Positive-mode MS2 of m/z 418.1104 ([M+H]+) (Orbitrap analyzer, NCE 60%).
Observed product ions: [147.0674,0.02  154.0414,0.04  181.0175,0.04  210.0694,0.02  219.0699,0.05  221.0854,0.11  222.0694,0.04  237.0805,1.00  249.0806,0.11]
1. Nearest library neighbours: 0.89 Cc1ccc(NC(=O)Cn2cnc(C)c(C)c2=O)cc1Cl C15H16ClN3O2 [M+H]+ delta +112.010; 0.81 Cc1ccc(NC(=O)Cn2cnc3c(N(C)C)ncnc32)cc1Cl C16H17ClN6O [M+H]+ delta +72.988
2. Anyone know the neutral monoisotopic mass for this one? 417.1026
3. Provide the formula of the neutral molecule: C19H20ClN5O2S
4. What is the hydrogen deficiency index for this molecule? 12
5. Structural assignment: Cc1ccc(Cl)cc1NC(=O)Cn1cnc2nc(N3CCCCC3)sc2c1=O
